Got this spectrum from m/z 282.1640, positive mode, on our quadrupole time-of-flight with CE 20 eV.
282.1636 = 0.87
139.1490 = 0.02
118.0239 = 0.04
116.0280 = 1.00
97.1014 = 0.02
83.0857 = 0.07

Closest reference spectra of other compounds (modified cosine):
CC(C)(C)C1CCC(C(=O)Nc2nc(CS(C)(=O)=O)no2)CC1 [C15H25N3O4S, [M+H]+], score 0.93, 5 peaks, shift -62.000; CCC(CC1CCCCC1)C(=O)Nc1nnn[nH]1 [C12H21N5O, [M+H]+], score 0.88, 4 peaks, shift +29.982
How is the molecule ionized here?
[M+H]+
Q: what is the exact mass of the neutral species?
281.1562
Possible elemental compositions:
C14H23N3OS (+1.9 ppm), C19H20FN (-4.5 ppm), C10H23N3O6 (-7.0 ppm), C16H24ClNO (+7.4 ppm), C7H20FN9S (+7.4 ppm); 15 CHNOPSFCl formulas within 10 ppm
Formula:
C14H23N3OS
What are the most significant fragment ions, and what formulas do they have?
116.0280 C3H6N3S+, 83.0857 C6H11+
Structural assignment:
CCCCC1CCC(C(=O)Nc2nnc(C)s2)CC1
